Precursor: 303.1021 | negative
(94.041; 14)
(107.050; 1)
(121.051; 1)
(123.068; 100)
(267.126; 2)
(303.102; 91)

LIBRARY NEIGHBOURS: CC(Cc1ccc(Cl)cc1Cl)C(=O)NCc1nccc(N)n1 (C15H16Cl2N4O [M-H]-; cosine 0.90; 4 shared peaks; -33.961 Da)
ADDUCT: [M-H]-
CANDIDATE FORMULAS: C15H17ClN4O (+0.9 ppm), C14H17N4O2P (+1.5 ppm), C14H22Cl2N2O (-5.1 ppm), C8H11F3N10 (-8.7 ppm), C14H18F2O5 (-9.4 ppm); 53 CHNOPSFCl formulas within 10 ppm
FORMULA: C15H17ClN4O
FRAGMENTS: 123.068 C5H7N4-, 94.041 C4H4N3-
GROUPS: amide; benzene ring; pyrimidine; aryl chloride
SMILES: CC(Cc1ccc(Cl)cc1)C(=O)NCc1nccc(N)n1
INSTRUMENT: Bruker timsTOF Pro 2
COLLISION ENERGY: 20/40/60 eV combined
CCS: 175.7
